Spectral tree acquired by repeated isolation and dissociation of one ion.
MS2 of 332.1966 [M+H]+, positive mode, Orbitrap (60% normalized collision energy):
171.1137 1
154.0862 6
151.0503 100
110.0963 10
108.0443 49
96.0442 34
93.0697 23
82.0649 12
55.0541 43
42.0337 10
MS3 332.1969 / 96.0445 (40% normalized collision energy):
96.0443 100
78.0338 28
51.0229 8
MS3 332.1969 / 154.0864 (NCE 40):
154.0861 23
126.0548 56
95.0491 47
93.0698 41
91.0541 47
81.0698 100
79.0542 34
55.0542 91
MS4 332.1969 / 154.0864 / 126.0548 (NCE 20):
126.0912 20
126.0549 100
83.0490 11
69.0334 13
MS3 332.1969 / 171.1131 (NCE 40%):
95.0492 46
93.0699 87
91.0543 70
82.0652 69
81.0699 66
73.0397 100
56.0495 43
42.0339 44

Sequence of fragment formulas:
C18H26N3O3+, minus C13H20N2O2 gives C5H6NO+
C18H26N3O3+, minus C10H14N2O gives C8H12NO2+, minus C2H4 gives C6H8NO2+
C18H26N3O3+, minus C10H11NO gives C8H15N2O2+
Best-fit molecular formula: C18H25N3O3. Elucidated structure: O=C(NCc1ccc(OCC2CC2)nc1)N1CCC2(CCO2)CC1. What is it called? N-{[6-(cyclopropylmethoxy)pyridin-3-yl]methyl}-1-oxa-7-azaspiro[3.5]nonane-7-carboxamide.
